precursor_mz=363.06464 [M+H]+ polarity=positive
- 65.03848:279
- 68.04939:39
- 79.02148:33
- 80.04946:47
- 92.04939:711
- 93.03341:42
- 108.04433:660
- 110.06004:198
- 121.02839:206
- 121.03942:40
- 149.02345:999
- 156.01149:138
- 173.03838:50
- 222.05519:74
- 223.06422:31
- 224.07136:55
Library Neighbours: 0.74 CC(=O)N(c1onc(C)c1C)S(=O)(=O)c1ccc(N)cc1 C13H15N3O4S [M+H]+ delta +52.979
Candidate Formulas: C16H14N2O6S (+0.3 ppm), C14H8F2N6O4 (-0.4 ppm), C19H19ClOS2 (+2.2 ppm), C17H7FN6O3 (+2.8 ppm), C11H15ClF4N4OS (-4.9 ppm); 82 CHNOPSFCl formulas within 5 ppm
Formula: C16H14N2O6S
Smiles: CC(=O)NS(=O)(=O)c1ccc(NC(=O)c2ccccc2C(=O)O)cc1
Name: Phthalylsulfacetamide
Instrument: Orbitrap ID-X
Collision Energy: 60% (normalized)
